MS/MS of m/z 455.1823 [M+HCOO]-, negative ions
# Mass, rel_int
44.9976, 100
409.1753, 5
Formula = C23H26N2O5
Fragments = 409.1753 C23H25N2O5-
Class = Phenylpropanoids and polyketides > Coumarins and derivatives > Furanocoumarins
Groups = amide, benzene ring, piperidine, furan
Smiles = Cc1oc2c(C)c3oc(=O)c(CC(=O)N4CCC(C(N)=O)CC4)c(C)c3cc2c1C
Instrument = Orbitrap ID-X
Collision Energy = NCE 20%
